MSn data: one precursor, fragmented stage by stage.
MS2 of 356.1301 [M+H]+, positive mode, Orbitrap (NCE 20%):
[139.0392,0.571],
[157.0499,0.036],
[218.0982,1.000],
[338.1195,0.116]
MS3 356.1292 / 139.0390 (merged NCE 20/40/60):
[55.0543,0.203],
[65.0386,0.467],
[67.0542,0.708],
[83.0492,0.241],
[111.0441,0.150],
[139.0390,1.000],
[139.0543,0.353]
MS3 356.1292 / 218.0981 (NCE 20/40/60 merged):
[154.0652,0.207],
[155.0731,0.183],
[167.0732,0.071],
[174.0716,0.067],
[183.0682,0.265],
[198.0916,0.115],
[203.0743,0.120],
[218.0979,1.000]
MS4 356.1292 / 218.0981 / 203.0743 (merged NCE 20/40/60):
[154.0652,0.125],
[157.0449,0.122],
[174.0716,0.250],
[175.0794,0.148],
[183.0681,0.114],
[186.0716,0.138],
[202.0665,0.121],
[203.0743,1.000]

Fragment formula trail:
C20H19FNO4+, minus C13H12FNO gives C7H7O3+
C20H19FNO4+, minus C7H6O3 gives C13H13FNO+, minus CH3 gives C12H10FNO+
FORMULA: C20H18FNO4
CLASS: Biphenyls and derivatives
SMILES: COc1cccc(-c2ccc(NC(=O)C3=C(C(=O)O)CCC3)c(F)c2)c1
NAME: Vidofludimus
